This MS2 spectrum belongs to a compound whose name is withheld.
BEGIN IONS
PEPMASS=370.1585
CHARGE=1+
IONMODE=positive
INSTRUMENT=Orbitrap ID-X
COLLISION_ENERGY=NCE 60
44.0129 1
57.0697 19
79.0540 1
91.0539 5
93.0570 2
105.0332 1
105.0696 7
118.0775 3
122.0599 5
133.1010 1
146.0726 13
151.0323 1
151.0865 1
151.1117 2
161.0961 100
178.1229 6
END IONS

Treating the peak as [M+H]+ leaves a neutral of 370.1585 - 1.0073 = 369.1512 Da.
Elemental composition C20H23N3O2S (+0.3 ppm, RDBE 11), picked from 40 formulas within 5 ppm.
With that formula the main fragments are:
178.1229 C11H16NO+, loss of C9H8N2OS
161.0961 C11H13O+, loss of C9H11N3OS
146.0726 C10H10O+, loss of C10H14N3OS
122.0599 C7H8NO+, loss of C13H16N2OS
57.0697 C4H9+, loss of C16H15N3O2S; butyl cation
Pieces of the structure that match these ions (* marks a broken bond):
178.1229 *NC(=O)c1ccc(C(C)(C)C)cc1
161.0961 *C(=O)c1ccc(C(C)(C)C)cc1
57.0697 *C(C)(C)C
The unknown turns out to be Tenovin-1; its formula is C20H23N3O2S and its SMILES is C(=S)(NC(=O)c1ccc(C(C)(C)C)cc1)Nc1ccc(NC(C)=O)cc1.
